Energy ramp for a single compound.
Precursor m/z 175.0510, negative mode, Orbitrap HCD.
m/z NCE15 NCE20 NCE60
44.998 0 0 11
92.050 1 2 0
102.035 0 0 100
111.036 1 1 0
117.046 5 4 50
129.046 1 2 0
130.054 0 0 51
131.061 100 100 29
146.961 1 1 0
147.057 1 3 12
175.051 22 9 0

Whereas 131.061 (C8H7N2-) is the most intense fragment under gentle conditions, 102.035 (C7H4N-) prevails under harsh ones.
Determine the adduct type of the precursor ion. [M-H]-. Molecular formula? C9H8N2O2. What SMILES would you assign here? O=C(O)Cn1cnc2ccccc21.
